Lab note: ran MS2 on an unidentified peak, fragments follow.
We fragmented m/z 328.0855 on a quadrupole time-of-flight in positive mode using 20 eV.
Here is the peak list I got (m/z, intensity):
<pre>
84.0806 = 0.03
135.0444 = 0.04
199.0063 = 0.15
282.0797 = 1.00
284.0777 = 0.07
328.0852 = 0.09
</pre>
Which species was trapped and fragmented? [M+H]+. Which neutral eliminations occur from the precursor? CH2O2 (formic acid (or H2O + CO)) to 282.0797. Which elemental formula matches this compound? C14H17NO6S. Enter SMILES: CC1CCC(C(=O)O)N1S(=O)(=O)c1cccc2c1OCCO2.
